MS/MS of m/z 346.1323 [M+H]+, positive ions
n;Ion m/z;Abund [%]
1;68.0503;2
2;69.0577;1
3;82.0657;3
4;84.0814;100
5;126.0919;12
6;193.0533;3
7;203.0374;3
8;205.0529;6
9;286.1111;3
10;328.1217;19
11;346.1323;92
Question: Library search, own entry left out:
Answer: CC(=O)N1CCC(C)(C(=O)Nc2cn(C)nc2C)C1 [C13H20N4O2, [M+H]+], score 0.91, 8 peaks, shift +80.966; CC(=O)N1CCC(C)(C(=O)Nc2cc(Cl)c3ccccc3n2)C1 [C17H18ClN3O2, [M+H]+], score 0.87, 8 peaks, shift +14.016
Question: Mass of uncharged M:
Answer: 345.1244
Question: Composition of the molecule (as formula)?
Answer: C18H20ClN3O2
Question: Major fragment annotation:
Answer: 328.1217 C18H19ClN3O+, 205.0529 C11H10ClN2+, 203.0374 C11H8ClN2+, 126.0919 C7H12NO+, 84.0814 C5H10N+
Question: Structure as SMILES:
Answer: CC(=O)N1CCC(C)(C(=O)Nc2cccc3c(Cl)c(C)cnc23)C1
Question: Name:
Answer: 1-acetyl-N-(4-chloro-3-methylquinolin-8-yl)-3-methylpyrrolidine-3-carboxamide
Question: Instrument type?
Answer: Bruker timsTOF Pro 2
Question: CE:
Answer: 20/40/60 eV combined
Question: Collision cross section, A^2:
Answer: 175.0
